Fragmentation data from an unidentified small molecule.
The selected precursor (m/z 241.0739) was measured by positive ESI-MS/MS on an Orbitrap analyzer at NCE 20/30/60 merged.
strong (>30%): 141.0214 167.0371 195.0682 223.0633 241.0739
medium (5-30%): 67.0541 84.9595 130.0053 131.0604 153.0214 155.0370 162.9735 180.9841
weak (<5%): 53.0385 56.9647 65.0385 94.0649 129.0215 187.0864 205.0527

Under [M+H]+, neutral M equals 241.0739 - 1.0073 = 240.0666 Da.
formula_candidates=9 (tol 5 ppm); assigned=C11H13ClN2O2; error=+0.3 ppm; rdbe=6
Assign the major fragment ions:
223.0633 C11H12ClN2O+, loss of water (H2O)
195.0682 C10H12ClN2+, loss of formic acid (or H2O + CO) (CH2O2)
167.0371 C8H8ClN2+, loss of C3H6O2 (methyl acetate or propionic acid)
155.0370 C7H8ClN2+, loss of C4H6O2
141.0214 C6H6ClN2+, loss of C5H8O2
Annotated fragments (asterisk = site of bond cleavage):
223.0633 *C(=O)C1CCCN(c2ncccc2Cl)C1
195.0682 *C1CCCN(c2ncccc2Cl)C1
Identified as O=C(O)C1CCCN(c2ncccc2Cl)C1 (molecular formula C11H13ClN2O2).
